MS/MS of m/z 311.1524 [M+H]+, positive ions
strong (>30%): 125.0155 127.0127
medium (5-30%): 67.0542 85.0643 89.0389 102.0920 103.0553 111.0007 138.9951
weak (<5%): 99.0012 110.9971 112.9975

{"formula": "C16H23ClN2O2", "fragments": "125.0155 C7H6Cl+; 111.0007 C6H4Cl+; 103.0553 C8H7+; 102.0920 C5H12NO+; 67.0542 C5H7+", "diagnostic_ions": "125.0155 = chlorobenzyl", "groups": "urea, benzene ring, aryl chloride", "smiles": "CC(C)(CNC(=O)NCC1CCOC1)c1ccccc1Cl", "instrument": "Bruker timsTOF Pro 2", "collision_energy": "60 eV", "ccs": "166.2"}
